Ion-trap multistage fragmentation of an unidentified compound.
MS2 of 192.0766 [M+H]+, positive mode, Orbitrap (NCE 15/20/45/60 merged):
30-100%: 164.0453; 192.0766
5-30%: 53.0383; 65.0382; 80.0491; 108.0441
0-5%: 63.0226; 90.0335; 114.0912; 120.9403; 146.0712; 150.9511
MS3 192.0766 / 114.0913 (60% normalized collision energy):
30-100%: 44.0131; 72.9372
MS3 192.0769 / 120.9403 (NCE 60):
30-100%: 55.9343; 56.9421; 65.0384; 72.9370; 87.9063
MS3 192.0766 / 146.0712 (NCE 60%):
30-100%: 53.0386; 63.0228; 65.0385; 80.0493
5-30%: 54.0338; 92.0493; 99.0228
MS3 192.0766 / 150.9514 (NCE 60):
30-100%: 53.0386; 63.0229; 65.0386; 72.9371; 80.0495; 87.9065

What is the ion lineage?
C9H10N3O2+, minus CH2O2 gives C8H8N3+
1. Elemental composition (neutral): C9H9N3O2
2. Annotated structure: CCn1nnc2cc(C(=O)O)ccc21
